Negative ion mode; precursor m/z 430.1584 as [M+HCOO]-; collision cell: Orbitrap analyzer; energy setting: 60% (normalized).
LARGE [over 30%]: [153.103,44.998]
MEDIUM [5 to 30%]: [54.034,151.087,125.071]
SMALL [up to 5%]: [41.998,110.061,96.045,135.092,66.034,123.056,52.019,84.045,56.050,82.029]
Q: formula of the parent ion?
C19H23F3N3O5-
m/z 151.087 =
C8H11N2O-
Diagnostic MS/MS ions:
41.998 = cyanate
Deduce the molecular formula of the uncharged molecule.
C18H22F3N3O3
Which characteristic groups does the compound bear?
amide, urea, benzene ring, pyrrolidine, trifluoromethyl
Assigned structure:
O=C(NC1CC1)C1CCCN1C(=O)NCCc1ccc(OC(F)(F)F)cc1
